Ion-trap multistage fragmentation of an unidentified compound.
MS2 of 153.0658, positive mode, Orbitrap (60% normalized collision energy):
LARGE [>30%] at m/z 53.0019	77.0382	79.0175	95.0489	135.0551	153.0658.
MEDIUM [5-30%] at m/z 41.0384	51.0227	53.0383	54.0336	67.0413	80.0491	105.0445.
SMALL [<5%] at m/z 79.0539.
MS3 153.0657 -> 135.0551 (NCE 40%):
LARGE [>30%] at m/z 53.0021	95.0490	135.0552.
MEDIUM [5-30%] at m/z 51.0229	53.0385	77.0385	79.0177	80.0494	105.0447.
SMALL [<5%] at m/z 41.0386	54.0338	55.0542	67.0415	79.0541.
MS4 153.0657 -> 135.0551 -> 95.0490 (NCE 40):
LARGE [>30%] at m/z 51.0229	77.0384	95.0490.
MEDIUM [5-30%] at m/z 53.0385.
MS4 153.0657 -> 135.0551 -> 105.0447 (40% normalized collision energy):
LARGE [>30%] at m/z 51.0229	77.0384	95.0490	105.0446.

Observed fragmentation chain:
C7H9N2O2+ -(H2O)-> C7H7N2O+ -(CN2)-> C6H7O+
C7H9N2O2+ -(H2O)-> C7H7N2O+ -(CH2O)-> C6H5N2+
1. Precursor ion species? [M+H]+
2. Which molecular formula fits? C7H8N2O2
3. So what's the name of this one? 5,6-dihydro-4H-pyrrolo[1,2-b]pyrazole-2-carboxylic acid
4. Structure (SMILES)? n1c(C(=O)O)cc2n1CCC2
